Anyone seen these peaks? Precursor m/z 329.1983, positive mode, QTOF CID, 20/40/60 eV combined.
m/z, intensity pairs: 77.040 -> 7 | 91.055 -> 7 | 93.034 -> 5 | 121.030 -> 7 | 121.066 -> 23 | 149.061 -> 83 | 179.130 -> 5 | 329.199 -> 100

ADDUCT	[M+H]+
FORMULA	C18H24N4O2
SMILES	CCOc1cccc(C(=O)N2CCC(c3nncn3CC)CC2)c1
